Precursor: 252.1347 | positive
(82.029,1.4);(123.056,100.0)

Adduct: [M+H]+
Neutral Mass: 251.1270
Candidate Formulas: C12H17N3O3 (+1.7 ppm), C7H18ClN7O (+5.1 ppm), C11H22ClNO3 (-5.6 ppm), C10H14FN7 (-8.2 ppm), C12H17F4N (-9.1 ppm); 9 CHNOPSFCl formulas within 10 ppm
Formula: C12H17N3O3
Precursor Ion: C12H18N3O3+
Smiles: Cc1c(C(=O)N2CCC(C)(C(=O)O)C2)cnn1C
Instrument: Bruker timsTOF Pro 2
Collision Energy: 40 eV
Ccs: 155.9
